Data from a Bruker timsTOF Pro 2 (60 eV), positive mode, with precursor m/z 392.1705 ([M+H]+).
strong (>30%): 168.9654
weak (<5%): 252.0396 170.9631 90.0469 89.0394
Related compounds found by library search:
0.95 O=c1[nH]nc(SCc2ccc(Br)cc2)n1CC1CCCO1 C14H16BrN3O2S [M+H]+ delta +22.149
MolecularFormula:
C20H30BrN3
Major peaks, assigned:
252.0396 C12H15BrN+; 168.9654 C7H6Br+; 90.0469 C7H6+
Structure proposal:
C1C(N)CC2CCCC1N2C1CCN(Cc2ccccc2Br)CC1
